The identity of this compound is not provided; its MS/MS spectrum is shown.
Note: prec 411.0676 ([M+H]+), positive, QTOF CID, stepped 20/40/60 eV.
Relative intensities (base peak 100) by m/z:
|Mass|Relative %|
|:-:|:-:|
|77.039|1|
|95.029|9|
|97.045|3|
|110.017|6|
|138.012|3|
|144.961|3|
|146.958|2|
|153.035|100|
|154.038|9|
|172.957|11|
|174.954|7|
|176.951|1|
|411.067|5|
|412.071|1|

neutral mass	410.0600
precursor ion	C19H18Cl2FN2O3+
fragments	153.035 C8H6FO2+, 97.045 C6H6F+, 95.029 C6H4F+
formula	C19H17Cl2FN2O3
rdbe	11
groups	amide; methoxy; benzene ring; piperazine; aryl fluoride; aryl chloride
smiles	COc1ccc(F)cc1C(=O)N1CCN(C(=O)c2ccc(Cl)cc2Cl)CC1
name	1-(2,4-dichlorobenzoyl)-4-(5-fluoro-2-methoxybenzoyl)piperazine
